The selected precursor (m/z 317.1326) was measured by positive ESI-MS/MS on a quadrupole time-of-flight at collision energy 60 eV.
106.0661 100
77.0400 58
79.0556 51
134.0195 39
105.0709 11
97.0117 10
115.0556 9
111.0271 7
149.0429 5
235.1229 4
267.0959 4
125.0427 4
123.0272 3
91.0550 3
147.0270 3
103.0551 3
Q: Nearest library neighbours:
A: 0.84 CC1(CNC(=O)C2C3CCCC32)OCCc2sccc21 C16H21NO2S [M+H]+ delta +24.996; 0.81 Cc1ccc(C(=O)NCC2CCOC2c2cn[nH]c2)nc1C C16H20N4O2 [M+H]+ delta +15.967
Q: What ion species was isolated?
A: [M+H]+
Q: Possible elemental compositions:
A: C17H20N2O2S (+2.5 ppm), C15H25O3PS (-2.8 ppm), C16H22ClFO3 (+3.7 ppm), C10H20F3N4O2P (-7.2 ppm); 53 CHNOPSFCl formulas within 10 ppm
Q: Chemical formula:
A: C17H20N2O2S
Q: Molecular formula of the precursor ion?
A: C17H21N2O2S+
Q: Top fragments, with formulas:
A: 134.0195 C8H6S+, 111.0271 C6H7S+, 106.0661 C7H8N+, 97.0117 C5H5S+, 77.0400 C6H5+
Q: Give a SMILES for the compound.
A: Cc1ccc(C(=O)NCC2(C)OCCc3sccc32)nc1C
